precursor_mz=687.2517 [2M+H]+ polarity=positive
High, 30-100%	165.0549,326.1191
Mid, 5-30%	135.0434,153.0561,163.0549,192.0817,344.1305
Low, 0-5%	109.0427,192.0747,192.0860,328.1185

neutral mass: 343.1220
formula: C19H18FNO4
diagnostic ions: 135.0434 = methylenedioxybenzyl or methoxybenzoyl
smiles: c1c(CNC(=O)C2CC2c2ccc(F)cc2)ccc(OC)c1C(=O)O
instrument: Bruker timsTOF Pro 2
collision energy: 40 eV
ccs: 246.2
